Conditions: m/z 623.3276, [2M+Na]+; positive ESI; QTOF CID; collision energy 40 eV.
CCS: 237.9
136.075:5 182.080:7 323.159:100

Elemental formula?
C14H24N2O5
Structure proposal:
COCC1(C(=O)O)CCCN1C(=O)CNC(=O)C(C)(C)C
